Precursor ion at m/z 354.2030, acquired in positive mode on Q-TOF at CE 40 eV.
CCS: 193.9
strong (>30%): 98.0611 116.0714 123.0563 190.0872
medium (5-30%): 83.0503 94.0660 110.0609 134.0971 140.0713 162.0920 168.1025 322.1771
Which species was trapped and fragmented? [M+Na]+. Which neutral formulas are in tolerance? C13H26FN7O2 (+1.7 ppm), C20H29NO3 (-2.9 ppm), C16H33N3S2 (+6.6 ppm); 15 CHNOPSFCl formulas within 10 ppm. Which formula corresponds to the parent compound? C20H29NO3. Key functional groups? amide; benzene ring. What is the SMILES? c1cccc2c1CCN(C(=O)CCOC1CCOCC1)C2CCC.
